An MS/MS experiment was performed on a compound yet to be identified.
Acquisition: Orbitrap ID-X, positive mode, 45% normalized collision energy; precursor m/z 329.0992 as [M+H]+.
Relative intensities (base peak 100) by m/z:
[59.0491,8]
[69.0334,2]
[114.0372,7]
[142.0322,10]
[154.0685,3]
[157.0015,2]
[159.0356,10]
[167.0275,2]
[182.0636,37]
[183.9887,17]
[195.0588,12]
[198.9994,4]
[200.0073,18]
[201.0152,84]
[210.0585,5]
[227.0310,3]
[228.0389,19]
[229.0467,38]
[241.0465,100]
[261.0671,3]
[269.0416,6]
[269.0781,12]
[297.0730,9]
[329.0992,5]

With [M+H]+ as the ion type, we get M = 329.0992 - 1.0073 = 328.0919.
The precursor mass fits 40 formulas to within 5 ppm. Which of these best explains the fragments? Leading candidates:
C10H17FN2O9 +0.4 ppm, 78%
C14H20N2O3S2 +1.2 ppm, 97%
C13H22ClFO4S +2.4 ppm, 77%
C8H21N6O2PS2 +4.3 ppm, 92%
Of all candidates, C14H20N2O3S2 explains the product ions best (+1.2 ppm, RDBE 6).
Main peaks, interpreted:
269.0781 C12H17N2OS2+, loss of C2H4O2
241.0465 C10H13N2OS2+, loss of C4H8O2
229.0467 C9H13N2OS2+, loss of C5H8O2
228.0389 C9H12N2OS2+, loss of C5H9O2
201.0152 C7H9N2OS2+, loss of C7H12O2
200.0073 C7H8N2OS2+, loss of C7H13O2
183.9887 C7H6NOS2+, loss of C7H15NO2
The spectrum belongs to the C14H20N2O3S2 compound CCC(Sc1nc2c(c(=O)n1CC)SC(C)C2)C(=O)OC.
